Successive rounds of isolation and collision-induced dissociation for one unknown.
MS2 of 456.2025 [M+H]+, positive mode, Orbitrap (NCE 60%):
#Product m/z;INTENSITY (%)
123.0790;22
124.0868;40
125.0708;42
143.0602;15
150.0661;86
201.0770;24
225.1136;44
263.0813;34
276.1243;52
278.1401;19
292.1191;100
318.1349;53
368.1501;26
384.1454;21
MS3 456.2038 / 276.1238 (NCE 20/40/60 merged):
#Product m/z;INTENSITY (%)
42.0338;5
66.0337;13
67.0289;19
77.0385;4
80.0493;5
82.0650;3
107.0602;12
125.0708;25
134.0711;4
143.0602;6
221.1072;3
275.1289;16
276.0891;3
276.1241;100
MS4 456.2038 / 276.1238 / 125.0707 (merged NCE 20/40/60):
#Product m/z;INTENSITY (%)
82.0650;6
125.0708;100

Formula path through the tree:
C26H26N5O3+, minus C10H12O3 gives C16H14N5+
1. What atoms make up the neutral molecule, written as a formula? C26H25N5O3
2. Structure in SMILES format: CCOc1cc(C2CC(=O)Nc3c2c(-c2ccccc2)nn3-c2nc(C)cc(C)n2)ccc1O
